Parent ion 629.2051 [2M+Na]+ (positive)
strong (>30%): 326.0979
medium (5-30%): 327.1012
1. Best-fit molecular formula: C14H16F3NO3
2. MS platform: Bruker timsTOF Pro 2
3. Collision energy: 20/40/60 eV combined
4. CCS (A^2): 240.9
